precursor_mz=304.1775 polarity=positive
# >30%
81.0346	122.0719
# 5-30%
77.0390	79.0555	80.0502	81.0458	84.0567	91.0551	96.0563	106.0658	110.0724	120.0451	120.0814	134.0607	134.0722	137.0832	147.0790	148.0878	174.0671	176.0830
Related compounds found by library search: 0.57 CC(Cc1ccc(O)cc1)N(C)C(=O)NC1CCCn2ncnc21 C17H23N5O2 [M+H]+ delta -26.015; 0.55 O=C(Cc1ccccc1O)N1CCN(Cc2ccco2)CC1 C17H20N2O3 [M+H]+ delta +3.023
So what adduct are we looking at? [M+H]+
Formula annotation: C15H21N5O2
Which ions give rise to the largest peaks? 122.0719 C6H8N3+, 84.0567 C3H6N3+, 81.0346 C5H5O+
Resolved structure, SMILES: Cc1nnc2n1CC(CN(C)C)N(C(=O)Cc1ccoc1)C2
Instrument: Bruker timsTOF Pro 2
Energy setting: 60 eV
CCS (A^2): 172.0
